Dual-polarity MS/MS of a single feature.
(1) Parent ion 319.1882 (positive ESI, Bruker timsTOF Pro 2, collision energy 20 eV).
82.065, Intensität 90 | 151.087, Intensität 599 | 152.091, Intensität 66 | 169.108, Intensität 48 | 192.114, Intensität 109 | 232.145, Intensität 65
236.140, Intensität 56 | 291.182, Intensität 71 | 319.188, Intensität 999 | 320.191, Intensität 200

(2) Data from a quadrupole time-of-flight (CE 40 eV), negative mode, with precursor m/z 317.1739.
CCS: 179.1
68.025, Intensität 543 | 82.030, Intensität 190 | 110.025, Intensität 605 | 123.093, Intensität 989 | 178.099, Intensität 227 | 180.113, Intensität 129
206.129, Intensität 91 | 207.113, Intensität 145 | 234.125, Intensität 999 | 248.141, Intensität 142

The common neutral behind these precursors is 318.1809 from 319.1882 as [M+H]+, 318.1812 from 317.1739 as [M-H]-.
{"formula": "C15H22N6O2", "fragments": "from the [M+H]+ precursor, 236.140 C12H18N3O2+; 232.145 C13H18N3O+; 192.114 C10H14N3O+; 151.087 C8H11N2O+; 82.065 C5H8N+", "smiles": "CC(C)(C)c1cc(C(=O)N2CCC(O)(Cn3ccnn3)C2)[nH]n1"}
